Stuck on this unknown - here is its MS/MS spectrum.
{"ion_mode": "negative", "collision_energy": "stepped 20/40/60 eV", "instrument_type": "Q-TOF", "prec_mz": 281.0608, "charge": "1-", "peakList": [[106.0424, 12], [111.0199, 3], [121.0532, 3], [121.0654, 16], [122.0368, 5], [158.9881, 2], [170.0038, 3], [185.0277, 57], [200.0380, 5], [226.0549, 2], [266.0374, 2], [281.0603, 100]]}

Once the [M-H]- adduct is accounted for, M = 281.0608 + 1.0073 = 282.0681 Da.
44 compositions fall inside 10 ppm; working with C12H14N2O4S (+2.3 ppm; RDBE 7).
Major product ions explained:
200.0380 C8H10NO3S-, loss of C4H3NO
185.0277 C8H9O3S-, loss of C4H4N2O
170.0038 C7H6O3S-, loss of C5H7N2O
121.0654 C8H9O-, loss of C4H4N2O3S
106.0424 C7H6O-, loss of C5H7N2O3S
Cleaved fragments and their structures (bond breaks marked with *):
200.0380 *NS(=O)(=O)c1ccc(OC)cc1C
185.0277 *S(=O)(=O)c1ccc(OC)cc1C
121.0654 *c1ccc(OC)cc1C
Structure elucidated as COc1ccc(S(=O)(=O)NCc2cocn2)c(C)c1; its formula is C12H14N2O4S.
